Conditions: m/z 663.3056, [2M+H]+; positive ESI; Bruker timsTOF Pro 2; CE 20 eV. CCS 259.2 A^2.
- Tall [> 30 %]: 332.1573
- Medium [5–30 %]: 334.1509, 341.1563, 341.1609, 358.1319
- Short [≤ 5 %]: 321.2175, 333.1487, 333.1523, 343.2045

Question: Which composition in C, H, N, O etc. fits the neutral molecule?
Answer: C18H19F2N3O
Question: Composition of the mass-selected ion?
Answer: C36H39F4N6O2+
